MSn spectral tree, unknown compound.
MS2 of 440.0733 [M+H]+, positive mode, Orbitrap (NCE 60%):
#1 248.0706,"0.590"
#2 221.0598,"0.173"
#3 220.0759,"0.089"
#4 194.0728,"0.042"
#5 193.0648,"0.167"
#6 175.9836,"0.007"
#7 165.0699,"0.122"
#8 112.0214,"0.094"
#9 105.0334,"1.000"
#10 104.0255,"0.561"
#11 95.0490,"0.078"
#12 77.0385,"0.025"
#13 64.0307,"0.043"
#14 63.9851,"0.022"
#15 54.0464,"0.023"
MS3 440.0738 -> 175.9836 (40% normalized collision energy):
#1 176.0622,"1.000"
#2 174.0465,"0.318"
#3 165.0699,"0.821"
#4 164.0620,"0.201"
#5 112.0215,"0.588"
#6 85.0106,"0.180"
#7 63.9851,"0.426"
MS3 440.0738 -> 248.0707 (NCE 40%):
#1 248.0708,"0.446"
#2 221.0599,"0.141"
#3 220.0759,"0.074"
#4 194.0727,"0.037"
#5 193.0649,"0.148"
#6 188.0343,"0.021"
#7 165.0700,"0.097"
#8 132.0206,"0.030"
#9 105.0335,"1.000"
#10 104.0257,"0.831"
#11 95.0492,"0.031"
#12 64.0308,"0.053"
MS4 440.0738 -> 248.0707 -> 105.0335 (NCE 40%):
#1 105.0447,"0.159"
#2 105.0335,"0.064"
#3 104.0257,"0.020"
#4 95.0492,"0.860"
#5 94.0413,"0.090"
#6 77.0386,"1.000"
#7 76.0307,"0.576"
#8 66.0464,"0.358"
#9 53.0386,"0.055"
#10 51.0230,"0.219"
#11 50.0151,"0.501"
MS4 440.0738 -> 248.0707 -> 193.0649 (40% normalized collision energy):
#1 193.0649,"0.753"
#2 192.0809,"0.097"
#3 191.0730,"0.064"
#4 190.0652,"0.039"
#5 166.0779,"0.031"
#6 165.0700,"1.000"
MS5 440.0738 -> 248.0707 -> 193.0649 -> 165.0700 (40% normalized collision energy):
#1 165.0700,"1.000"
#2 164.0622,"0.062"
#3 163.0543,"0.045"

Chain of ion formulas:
C21H18N3O4S2+ -(C16H12N2O2)-> C5H6NO2S2+
C21H18N3O4S2+ -(C5H8N2O2S2)-> C16H10NO2+ -(C9H5NO)-> C7H5O+
C21H18N3O4S2+ -(C5H8N2O2S2)-> C16H10NO2+ -(C2HNO)-> C14H9O+ -(CO)-> C13H9+
formula	C21H17N3O4S2
smiles	NS(=O)(=O)c1ccc(CNC(=O)c2ccccc2-c2ncc(-c3ccccc3)o2)s1
